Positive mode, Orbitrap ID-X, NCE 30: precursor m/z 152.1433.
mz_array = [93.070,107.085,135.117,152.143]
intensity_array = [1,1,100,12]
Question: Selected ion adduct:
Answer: [M+H]+
Question: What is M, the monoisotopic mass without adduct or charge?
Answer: 151.1361
Question: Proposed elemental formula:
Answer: C10H17N
Question: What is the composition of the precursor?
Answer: C10H18N+
Question: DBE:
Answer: 3
Question: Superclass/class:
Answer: Organonitrogen compounds / Amines
Question: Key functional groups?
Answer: primary amine
Question: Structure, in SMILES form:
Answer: NC12CC3CC(CC(C3)C1)C2
Question: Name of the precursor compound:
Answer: amantadine
